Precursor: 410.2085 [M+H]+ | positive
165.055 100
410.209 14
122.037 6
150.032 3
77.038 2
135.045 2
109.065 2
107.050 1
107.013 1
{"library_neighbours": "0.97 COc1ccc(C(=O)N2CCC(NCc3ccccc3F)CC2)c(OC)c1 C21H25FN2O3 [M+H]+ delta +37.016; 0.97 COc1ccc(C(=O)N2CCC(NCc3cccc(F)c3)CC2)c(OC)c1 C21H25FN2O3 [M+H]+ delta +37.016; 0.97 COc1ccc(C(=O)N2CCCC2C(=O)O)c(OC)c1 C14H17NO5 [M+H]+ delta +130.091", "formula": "C23H27N3O4", "fragments": "165.055 C9H9O3+", "diagnostic_ions": "135.045 = methylenedioxybenzyl or methoxybenzoyl, 77.038 = phenyl", "smiles": "COc1ccc(C(=O)N2CCN(C3CCc4ccccc4NC3=O)CC2)c(OC)c1", "name": "3-[4-(2,4-dimethoxybenzoyl)piperazin-1-yl]-2,3,4,5-tetrahydro-1H-1-benzazepin-2-one", "instrument": "Bruker timsTOF Pro 2", "collision_energy": "stepped 20/40/60 eV", "ccs": "204.3"}
